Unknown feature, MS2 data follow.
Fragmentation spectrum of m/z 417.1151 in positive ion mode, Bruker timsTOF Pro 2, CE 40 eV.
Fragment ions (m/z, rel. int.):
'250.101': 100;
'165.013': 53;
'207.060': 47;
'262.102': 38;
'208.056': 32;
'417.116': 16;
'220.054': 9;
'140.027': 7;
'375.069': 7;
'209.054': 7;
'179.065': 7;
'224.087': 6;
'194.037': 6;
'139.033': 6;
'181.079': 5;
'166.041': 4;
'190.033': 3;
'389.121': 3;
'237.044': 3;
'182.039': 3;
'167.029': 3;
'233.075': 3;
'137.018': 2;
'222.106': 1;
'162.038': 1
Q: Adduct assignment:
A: [M+H]+
Q: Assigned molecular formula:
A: C20H21ClN4O2S
Q: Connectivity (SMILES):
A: CC(C)c1nn(C)c2sc(C(=O)NC3CCN(c4ccccc4Cl)C3=O)cc12
